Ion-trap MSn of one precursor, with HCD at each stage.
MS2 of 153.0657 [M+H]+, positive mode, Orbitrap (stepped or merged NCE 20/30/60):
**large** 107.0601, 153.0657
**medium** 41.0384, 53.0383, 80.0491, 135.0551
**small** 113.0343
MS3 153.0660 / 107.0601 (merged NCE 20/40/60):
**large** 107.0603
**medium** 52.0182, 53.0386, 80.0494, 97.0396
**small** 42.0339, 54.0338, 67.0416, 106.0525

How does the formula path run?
C7H9N2O2+, minus CH2O2 gives C6H7N2+
{"formula": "C7H8N2O2", "smiles": "C=CCn1ccnc1C(=O)O"}
